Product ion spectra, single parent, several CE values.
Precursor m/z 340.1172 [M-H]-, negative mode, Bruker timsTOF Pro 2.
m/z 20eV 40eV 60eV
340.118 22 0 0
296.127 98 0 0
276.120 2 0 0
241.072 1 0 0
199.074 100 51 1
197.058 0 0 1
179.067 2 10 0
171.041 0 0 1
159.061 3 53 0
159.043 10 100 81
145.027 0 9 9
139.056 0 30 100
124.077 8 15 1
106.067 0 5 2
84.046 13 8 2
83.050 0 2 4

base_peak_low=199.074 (C11H10F3-); base_peak_high=139.056 (C11H7-)
Fragments	296.127 C16H17F3NO-; 199.074 C11H10F3-; 159.061 C11H8F-; 159.043 C8H6F3-; 139.056 C11H7-; 124.077 C7H10NO-; 84.046 C4H6NO-
Formula	C17H18F3NO3
Smiles	O=C(O)C1(C(=O)N2CCCC(c3cccc(C(F)(F)F)c3)C2)CC1
